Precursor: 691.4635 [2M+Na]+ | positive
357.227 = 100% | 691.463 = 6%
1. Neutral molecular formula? C18H30N4O2
2. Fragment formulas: 357.227 C18H30N4NaO2+
3. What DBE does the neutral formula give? 6
4. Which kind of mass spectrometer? Bruker timsTOF Pro 2
5. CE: 20 eV
6. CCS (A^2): 257.6
